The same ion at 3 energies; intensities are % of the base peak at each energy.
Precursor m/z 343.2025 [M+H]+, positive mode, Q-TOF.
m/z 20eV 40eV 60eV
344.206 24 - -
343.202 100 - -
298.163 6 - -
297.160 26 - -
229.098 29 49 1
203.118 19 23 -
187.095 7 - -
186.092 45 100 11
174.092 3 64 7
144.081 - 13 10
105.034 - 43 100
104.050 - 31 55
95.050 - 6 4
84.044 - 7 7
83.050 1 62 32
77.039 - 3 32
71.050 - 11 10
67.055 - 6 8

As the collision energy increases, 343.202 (C20H27N2O3+) gives way to 105.034 (C7H5O+) as the dominant ion.
List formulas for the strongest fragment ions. 297.160 C18H21N2O2+, 229.098 C13H13N2O2+, 203.118 C12H15N2O+, 186.092 C12H12NO+, 174.092 C11H12NO+, 144.081 C10H10N+, 105.034 C7H5O+, 104.050 C7H6N+
Identify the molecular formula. C20H26N2O3
Inferred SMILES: CCOC1CC(CC(=O)NCCc2nc(-c3ccccc3)oc2C)C1
